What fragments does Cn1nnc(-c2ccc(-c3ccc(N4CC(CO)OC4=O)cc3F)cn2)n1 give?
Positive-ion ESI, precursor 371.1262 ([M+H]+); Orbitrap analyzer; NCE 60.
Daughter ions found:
strong (>30%): 303.0779 [C16H8FN6+] 288.0907 269.1200 213.0824 [C13H10FN2+] 199.0667 [C12H8FN2+]
medium (5-30%): 242.1085 240.0933 171.0480 [C11H6FN+]
